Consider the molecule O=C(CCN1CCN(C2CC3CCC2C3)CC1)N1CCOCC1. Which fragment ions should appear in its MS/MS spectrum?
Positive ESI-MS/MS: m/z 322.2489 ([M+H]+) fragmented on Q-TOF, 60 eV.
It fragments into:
|Mass|Relative intensity|Ion|
|-----|-----|-----|
|193.1708|100|C12H21N2+|
|95.0858|81|C7H11+|
|99.0918|73|C5H11N2+|
|70.0651|27|C4H8N+|
|136.1125|25|C9H14N+|
|67.0544|14|C5H7+|
|93.0700|12|C7H9+|
|150.1281|11|C10H16N+|
|98.0839|8|C5H10N2+|
|165.1387|6|C10H17N2+|
|91.0542|6|C7H7+|
|84.0806|6|C5H10N+|
|108.0807|6|C7H10N+|
|122.0967|4|C8H12N+|
|82.0651|4|C5H8N+|
|84.0682|4|C4H8N2+|
|79.0546|3|C6H7+|
|77.0386|3|C6H5+|
|142.0873|3|C7H12NO2+|
|85.0762|3|C4H9N2+|
CCS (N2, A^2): 186.3
